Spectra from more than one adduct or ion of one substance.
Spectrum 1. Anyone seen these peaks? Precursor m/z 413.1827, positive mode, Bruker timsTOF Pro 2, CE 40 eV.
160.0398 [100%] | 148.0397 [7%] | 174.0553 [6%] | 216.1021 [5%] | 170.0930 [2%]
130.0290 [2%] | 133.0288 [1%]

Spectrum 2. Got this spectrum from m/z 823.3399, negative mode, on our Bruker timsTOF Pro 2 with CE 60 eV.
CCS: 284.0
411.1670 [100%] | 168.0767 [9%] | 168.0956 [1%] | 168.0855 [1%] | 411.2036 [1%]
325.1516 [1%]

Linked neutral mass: 412.1754 from 413.1827 as [M+H]+; 412.1736 from 823.3399 as [2M-H]-
{"formula": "C21H24N4O5", "fragments": "from the [2M-H]- precursor, 411.1670 C21H23N4O5-; 168.0767 C7H10N3O2-", "smiles": "C1(=O)NC(=O)NC12CCN(C(=O)C(CC(C)C)N1C(=O)c3ccccc3C1=O)CC2"}
